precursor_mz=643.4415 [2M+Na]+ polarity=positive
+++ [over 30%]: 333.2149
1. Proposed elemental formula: C17H30N2O3
2. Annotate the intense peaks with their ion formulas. 333.2149 C17H30N2NaO3+
3. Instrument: Bruker timsTOF Pro 2
4. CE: stepped 20/40/60 eV
5. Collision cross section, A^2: 245.5
